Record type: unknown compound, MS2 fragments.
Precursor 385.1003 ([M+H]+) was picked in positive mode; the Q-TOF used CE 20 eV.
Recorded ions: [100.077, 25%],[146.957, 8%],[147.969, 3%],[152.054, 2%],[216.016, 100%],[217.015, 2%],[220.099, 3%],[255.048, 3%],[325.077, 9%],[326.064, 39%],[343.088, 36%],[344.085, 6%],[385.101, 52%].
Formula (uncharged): C15H20N4O4S2
Identify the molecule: N-(2-{5-[1-(thiophene-2-sulfonyl)pyrrolidin-2-yl]-1,2,4-oxadiazol-3-yl}propan-2-yl)acetamide
What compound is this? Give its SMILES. N1(S(=O)(=O)c2cccs2)CCCC1c1nc(C(C)(C)NC(C)=O)no1
